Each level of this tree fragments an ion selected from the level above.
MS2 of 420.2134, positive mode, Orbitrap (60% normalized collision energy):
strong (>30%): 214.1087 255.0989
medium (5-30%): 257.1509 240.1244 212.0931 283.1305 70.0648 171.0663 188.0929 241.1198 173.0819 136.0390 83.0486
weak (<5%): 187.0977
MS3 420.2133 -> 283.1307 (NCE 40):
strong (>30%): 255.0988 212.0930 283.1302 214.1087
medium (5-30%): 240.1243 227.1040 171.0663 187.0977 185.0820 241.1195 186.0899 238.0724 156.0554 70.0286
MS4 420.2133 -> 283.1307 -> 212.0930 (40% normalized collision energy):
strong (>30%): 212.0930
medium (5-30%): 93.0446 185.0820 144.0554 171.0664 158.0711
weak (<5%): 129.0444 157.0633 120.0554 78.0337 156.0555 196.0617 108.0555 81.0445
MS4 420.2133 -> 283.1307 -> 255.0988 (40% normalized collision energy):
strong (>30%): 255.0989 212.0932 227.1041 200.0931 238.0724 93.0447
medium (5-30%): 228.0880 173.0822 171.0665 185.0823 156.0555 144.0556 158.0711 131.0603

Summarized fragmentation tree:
C22H26N7O2+ -(C8H11NO)-> C14H15N6O+ -(C3H5NO)-> C11H10N5+
C22H26N7O2+ -(C8H11NO)-> C14H15N6O+ -(C2H4)-> C12H11N6O+
- Adduct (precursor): [M+H]+
- MolecularFormula: C22H25N7O2
- In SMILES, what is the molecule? CCOc1ccccc1NC(=O)N1CCN(c2ccc(Nc3cccnc3)nn2)CC1
